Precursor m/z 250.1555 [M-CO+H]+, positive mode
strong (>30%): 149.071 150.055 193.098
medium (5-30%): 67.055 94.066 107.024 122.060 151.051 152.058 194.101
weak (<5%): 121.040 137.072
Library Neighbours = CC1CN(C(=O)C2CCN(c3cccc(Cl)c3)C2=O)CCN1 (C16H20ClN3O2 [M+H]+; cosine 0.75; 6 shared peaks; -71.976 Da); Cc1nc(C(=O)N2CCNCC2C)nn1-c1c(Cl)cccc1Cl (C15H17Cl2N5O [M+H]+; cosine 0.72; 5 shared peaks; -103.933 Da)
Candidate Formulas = C14H19N3O3 (+1.8 ppm), C12H21F2N3S (+2.6 ppm), C13H24ClNO3 (-4.8 ppm), C9H20ClN7O (+4.9 ppm); 11 CHNOPSFCl formulas within 10 ppm
Formula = C14H19N3O3
Fragments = 193.098 C10H13N2O2+; 152.058 C7H8N2O2+; 150.055 C8H8NO2+; 149.071 C8H9N2O+; 122.060 C7H8NO+; 107.024 C5H3N2O+; 94.066 C6H8N+; 67.055 C5H7+
Smiles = CC1(C)C(=O)NCCN1C(=O)c1coc(CC2CC2)n1
Instrument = Bruker timsTOF Pro 2
Collision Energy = 40 eV
Ccs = 163.5
